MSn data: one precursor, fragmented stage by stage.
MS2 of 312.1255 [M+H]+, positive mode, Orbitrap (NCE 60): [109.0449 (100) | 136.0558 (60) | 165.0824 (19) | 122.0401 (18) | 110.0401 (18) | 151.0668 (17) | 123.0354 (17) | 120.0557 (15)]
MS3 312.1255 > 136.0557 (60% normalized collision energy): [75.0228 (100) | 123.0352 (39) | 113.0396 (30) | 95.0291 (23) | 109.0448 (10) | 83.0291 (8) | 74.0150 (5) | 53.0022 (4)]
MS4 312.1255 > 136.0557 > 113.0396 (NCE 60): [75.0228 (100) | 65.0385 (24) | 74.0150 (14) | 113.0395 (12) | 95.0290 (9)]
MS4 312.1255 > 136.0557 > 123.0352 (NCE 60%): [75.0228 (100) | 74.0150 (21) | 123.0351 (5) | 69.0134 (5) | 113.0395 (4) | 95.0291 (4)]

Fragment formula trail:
C16H15FN5O+ -(C8H8N4O)-> C8H7FN+
1. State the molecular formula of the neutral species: C16H14FN5O
2. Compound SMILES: C(C(=O)NN=C(C)c1ccc(F)cc1)n1nc2ccccc2n1
